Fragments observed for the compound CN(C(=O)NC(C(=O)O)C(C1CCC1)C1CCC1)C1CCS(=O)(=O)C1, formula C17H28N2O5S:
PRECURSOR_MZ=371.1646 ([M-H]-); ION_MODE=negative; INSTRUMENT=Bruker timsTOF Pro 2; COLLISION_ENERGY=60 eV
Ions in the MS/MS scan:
>30%: [196.135 [C11H18NO2-]]
5-30%: [92.050 [C6H6N-], 120.082 [C8H10N-], 168.103 [C9H14NO2-], 112.027]
<5%: [63.963 [O2S-], 179.109 [C11H15O2-]]
